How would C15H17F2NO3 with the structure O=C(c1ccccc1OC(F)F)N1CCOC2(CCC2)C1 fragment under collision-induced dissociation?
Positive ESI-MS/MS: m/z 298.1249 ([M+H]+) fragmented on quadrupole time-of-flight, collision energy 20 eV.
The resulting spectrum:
110.0971; 39 | 121.0292; 76 | 158.0987; 219 | 171.0260; 616 | 194.0622; 153 | 215.0529; 86 | 278.1191; 934 | 298.1253; 999
Collision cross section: 159.9
